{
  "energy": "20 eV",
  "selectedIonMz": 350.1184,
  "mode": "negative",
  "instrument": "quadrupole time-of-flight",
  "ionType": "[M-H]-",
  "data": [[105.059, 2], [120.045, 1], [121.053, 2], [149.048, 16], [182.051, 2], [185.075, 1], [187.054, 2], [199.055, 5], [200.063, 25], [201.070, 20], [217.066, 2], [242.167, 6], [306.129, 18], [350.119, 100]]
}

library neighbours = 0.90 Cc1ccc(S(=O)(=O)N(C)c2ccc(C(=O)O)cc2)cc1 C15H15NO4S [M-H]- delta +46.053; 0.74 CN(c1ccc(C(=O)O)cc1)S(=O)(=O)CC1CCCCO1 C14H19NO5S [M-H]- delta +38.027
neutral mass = 351.1253
formula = C16H21N3O4S
rdbe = 8
smiles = CCc1nn(C)c(CC)c1S(=O)(=O)N(C)c1ccc(C(=O)O)cc1
